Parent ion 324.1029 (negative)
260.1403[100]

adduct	[M-H]-
neutral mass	325.1096
formula	C14H19N3O4S
smiles	Cc1cc2c(cc1NC(=O)C1CCOC1)N(C)S(=O)(=O)N2C
instrument	Orbitrap ID-X
collision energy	NCE 20%
